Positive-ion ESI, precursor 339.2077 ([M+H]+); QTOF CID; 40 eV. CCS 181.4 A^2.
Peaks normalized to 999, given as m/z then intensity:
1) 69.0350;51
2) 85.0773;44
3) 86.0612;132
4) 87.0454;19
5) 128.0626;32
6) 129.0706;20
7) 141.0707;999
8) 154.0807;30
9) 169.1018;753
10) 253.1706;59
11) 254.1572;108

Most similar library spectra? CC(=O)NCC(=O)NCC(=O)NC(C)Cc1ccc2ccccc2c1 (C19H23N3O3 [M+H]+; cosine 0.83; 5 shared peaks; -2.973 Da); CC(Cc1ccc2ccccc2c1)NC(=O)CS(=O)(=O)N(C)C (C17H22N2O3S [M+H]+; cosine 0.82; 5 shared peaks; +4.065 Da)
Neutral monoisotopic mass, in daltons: 338.1994
Formula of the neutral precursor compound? C21H26N2O2
Structure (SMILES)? c12ccccc1cc(CC(C)NC(=O)CCCNC(=O)C1CC1)cc2
